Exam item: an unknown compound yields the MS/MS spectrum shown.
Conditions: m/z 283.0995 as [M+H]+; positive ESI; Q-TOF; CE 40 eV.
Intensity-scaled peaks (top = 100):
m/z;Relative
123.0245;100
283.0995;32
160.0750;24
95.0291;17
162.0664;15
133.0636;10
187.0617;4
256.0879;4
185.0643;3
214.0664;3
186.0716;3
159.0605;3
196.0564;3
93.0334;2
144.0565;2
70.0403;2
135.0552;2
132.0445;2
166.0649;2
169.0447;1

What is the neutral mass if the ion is [M+H]+? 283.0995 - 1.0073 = 282.0922 Da.
The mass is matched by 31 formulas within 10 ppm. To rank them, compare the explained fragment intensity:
C15H11FN4O +1.9 ppm, 100%
C12H12F2N4O2 -2.2 ppm, 97%
C7H13ClF2N8 +0.9 ppm, 96%
Final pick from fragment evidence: C15H11FN4O, at +1.9 ppm, RDBE 12.
The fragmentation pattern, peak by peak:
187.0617 C9H7N4O+, loss of C6H5F
185.0643 C12H8FN+, loss of C3H4N3O
123.0245 C7H4FO+, loss of C8H8N4
95.0291 C6H4F+, loss of C9H8N4O
Fragment-to-structure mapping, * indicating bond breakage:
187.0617 *C(=O)Nc1cccc(-n2cnnc2)c1
123.0245 *C(=O)c1cccc(F)c1
95.0291 *c1cccc(F)c1
Structure: O=C(Nc1cccc(-n2cnnc2)c1)c1cccc(F)c1 (C15H11FN4O).
